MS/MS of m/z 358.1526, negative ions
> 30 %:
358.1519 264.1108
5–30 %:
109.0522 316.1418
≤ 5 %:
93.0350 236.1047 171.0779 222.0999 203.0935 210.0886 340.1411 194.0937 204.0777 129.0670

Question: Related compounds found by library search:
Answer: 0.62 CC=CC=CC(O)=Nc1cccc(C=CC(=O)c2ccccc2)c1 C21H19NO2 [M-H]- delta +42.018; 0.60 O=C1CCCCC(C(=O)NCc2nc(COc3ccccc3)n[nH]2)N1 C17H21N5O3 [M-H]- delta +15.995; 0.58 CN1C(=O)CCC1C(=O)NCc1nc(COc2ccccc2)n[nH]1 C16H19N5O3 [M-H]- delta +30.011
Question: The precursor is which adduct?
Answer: [M-H]-
Question: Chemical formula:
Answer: C17H21N5O4
Question: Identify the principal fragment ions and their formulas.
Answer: 316.1418 C15H18N5O3-; 264.1108 C11H14N5O3-; 109.0522 C4H5N4-
Question: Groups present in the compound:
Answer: amide; alcohol; benzene ring; pyrrolidine
Question: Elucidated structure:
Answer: CC(=O)N1CC(O)CC1C(=O)NCc1nc(COc2ccccc2)n[nH]1
Question: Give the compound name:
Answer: (2R,4R)-1-acetyl-4-hydroxy-N-{[3-(phenoxymethyl)-1H-1,2,4-triazol-5-yl]methyl}pyrrolidine-2-carboxamide
Question: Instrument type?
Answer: Bruker timsTOF Pro 2
Question: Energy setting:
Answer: 20 eV
Question: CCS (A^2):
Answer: 189.2
